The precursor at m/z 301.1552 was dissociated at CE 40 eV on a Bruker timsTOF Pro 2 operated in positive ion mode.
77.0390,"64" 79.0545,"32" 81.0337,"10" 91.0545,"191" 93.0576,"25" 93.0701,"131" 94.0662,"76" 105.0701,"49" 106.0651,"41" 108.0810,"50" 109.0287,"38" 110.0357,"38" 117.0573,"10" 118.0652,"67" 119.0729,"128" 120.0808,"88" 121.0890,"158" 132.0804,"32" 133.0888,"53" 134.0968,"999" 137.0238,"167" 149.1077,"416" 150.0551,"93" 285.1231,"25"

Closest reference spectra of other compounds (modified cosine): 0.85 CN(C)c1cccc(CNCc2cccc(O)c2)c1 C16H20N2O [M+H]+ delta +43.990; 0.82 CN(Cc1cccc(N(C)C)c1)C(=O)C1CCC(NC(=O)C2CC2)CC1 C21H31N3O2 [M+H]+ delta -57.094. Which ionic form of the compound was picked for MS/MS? [M+H]+. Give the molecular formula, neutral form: C17H20N2O3. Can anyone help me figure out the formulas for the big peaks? 149.1077 C9H13N2+, 134.0968 C9H12N+, 91.0545 C7H7+. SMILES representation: CN(Cc1cccc(N(C)C)c1)C(=O)c1cc(O)cc(O)c1.
